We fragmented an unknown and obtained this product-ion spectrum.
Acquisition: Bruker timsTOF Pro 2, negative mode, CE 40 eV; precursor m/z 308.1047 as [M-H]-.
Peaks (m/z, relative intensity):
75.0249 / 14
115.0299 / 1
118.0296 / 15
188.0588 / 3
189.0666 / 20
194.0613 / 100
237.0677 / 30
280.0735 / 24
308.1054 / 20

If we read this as [M-H]-, the neutral should be 308.1047 + 1.0073 = 309.1120 Da.
For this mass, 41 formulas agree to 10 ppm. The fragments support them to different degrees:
C10H15N9OS -0.2 ppm, 100%
C17H15N3O3 +2.1 ppm, 100%
C12H16ClN7O +4.8 ppm, 100%
C11H16N7O2P +5.4 ppm, 100%
C10H12FN9O2 +7.0 ppm, 100%
Coverage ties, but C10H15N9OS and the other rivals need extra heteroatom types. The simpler C17H15N3O3 is right (+2.1 ppm; RDBE 12).
Assigned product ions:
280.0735 C15H10N3O3-, loss of ethylene (C2H4)
189.0666 C10H9N2O2-, loss of C7H5NO
118.0296 C7H4NO-, loss of C10H10N2O2
75.0249 C6H3-, loss of C11H11N3O3
Q: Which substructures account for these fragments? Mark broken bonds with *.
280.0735 *n1c(=O)[nH]c2cc(C(=O)Nc3ccccc3)ccc2c1=O
189.0666 *c1ccc2c(=O)n(CC)c(=O)[nH]c2c1
118.0296 *C(=O)Nc1ccccc1
75.0249 *c1ccccc1
Structure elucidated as CCn1c(=O)[nH]c2cc(C(=O)Nc3ccccc3)ccc2c1=O; its formula is C17H15N3O3.
